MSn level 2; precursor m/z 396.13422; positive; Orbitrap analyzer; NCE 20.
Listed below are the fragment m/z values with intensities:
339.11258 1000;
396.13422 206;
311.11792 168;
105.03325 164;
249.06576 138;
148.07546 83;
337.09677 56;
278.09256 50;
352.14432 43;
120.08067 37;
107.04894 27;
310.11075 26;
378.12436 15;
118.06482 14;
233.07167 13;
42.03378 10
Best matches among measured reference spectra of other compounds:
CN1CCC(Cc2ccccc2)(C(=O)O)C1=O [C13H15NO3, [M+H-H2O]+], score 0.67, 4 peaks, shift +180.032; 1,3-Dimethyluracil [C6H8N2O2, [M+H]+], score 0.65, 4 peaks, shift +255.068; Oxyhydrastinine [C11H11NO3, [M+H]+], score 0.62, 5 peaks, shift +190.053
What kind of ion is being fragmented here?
[M+H]+
Candidate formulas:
C24H17N3O3 (-0.1 ppm), C13H19F2N5O7 (+4.3 ppm), C14H18FN9O2S (-4.7 ppm); 77 CHNOPSFCl formulas within 5 ppm
Which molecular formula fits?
C24H17N3O3
Which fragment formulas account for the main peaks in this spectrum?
339.11258 C22H15N2O2+, 311.11792 C21H15N2O+, 105.03325 C7H5O+
Which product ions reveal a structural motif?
105.03325 = benzoyl
Classification:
Organoheterocyclic compounds > Pyrimidodiazepines
SMILES:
CN1C(=O)c2ccccc2-n2c(nc3ccccc3c2=O)C12OC2c1ccccc1
Compound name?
(2S,3S)-6'-methyl-3-phenylspiro[oxirane-2,7'-quinazolino[3,2-a][1,4]benzodiazepine]-5',13'-dione
